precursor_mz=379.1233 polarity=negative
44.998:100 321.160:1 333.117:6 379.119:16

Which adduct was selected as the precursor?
[M+HCOO]-
Neutral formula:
C18H20ClFN2O
Which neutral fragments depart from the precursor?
CH2O2 (formic acid from the adduct) to 333.117
Equivalents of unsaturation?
9
Putative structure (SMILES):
CN(C)C(CNC(=O)Cc1ccc(Cl)cc1)c1ccc(F)cc1
Instrument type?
Orbitrap ID-X
CE:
15% (normalized)
